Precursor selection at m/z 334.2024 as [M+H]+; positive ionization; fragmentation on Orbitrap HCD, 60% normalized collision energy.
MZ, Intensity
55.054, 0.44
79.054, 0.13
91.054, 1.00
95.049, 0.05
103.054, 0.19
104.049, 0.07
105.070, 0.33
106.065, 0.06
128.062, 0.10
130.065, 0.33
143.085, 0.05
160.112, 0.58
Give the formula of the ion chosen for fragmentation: C20H24N5+. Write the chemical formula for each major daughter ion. 160.112 C11H14N+; 130.065 C9H8N+; 105.070 C8H9+; 91.054 C7H7+; 55.054 C4H7+. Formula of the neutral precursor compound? C20H23N5. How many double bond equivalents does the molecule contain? 12. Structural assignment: Cc1cccc(C)c1-n1nnnc1C(C)(CC)N=Cc1ccccc1. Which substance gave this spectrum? N-benzylidene-N-{1-[1-(2,6-dimethylphenyl)-1H-tetraazol-5-yl]-1-methylpropyl}amine.
